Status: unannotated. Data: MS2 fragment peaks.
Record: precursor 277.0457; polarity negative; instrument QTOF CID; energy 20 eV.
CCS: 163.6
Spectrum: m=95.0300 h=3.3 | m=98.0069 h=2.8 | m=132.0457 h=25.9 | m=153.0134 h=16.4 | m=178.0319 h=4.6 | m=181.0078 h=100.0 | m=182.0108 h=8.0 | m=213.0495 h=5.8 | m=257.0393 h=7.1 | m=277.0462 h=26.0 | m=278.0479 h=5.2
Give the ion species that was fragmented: [M-H]-. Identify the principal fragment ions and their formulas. 181.0078 C7H5N2O2S-, 153.0134 C6H5N2OS-, 132.0457 C8H6NO-. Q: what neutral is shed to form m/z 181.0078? C6H5F. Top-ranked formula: C13H11FN2O2S. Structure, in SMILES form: O=C(CNC(=O)c1ccccc1F)Nc1ccsc1. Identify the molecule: 2-[(2-fluorophenyl)formamido]-N-(thiophen-3-yl)acetamide.
